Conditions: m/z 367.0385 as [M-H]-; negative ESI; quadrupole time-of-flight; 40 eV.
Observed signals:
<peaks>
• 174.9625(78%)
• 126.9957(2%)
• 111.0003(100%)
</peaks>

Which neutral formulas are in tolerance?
C13H13ClN6O3S (-0.2 ppm), C11H7ClF2N10O (-0.8 ppm), C11H9FN8O4S (+1.7 ppm), C24H10F2S (-3.7 ppm), C11H20F3O4PS2 (-9.5 ppm); 176 CHNOPSFCl formulas within 10 ppm
Identify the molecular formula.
C13H13ClN6O3S
Product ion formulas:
174.9625 C6H4ClO2S-, 111.0003 C6H4Cl-
List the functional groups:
sulfonamide, benzene ring, aryl chloride
Which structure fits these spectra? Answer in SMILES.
Cc1nc(Cn2nnc(NS(=O)(=O)c3ccc(Cl)cc3)c2C)no1
